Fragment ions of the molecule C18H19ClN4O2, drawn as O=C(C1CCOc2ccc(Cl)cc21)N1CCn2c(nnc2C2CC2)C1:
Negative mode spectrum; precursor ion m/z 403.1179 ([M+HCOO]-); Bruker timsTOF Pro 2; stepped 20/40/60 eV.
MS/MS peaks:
major [30-100%] | 167.0272 [C9H8ClO-],236.0481 [C12H11ClNO2-],357.1124 [C18H18ClN4O2-]
moderate [5-30%] | 121.0649 [C8H9O-],163.0989 [C8H11N4-],193.0056 [C10H6ClO2-]
